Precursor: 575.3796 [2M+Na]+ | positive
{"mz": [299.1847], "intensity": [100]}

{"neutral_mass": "276.1950", "formula": "C15H24N4O", "instrument": "Bruker timsTOF Pro 2", "collision_energy": "60 eV", "ccs": "244.8"}
